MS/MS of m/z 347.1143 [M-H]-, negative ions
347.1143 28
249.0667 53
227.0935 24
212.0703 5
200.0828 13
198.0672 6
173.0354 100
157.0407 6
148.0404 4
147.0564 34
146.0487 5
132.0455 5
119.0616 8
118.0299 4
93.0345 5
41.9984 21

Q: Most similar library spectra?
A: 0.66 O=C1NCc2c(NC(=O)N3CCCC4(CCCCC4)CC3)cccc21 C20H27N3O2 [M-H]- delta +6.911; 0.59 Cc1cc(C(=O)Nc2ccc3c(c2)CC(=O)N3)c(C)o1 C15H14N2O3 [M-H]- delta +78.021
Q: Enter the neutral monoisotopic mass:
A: 348.1222
Q: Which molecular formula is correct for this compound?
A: C19H16N4O3
Q: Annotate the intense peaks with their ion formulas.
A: 249.0667 C15H9N2O2-, 173.0354 C9H5N2O2-, 147.0564 C8H7N2O-
Q: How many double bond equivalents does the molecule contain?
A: 14
Q: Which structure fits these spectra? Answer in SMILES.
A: Cn1cc(Oc2ccccc2C(=O)Nc2ccc3c(c2)CC(=O)N3)cn1
Q: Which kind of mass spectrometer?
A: Orbitrap ID-X, MSn scans merged into one pseudo-MS2
Q: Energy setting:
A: NCE 20/30/40/60 merged
